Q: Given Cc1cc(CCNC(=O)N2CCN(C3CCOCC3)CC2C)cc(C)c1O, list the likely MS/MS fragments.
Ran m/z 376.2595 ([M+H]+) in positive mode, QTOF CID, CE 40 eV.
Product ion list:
# m/e;Rel. Int.;Annotation
98.0841;3;C5H10N2+
101.1077;13;C5H13N2+
113.1080;17;C6H13N2+
185.1655;100;C10H21N2O+
Collision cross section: 184.7
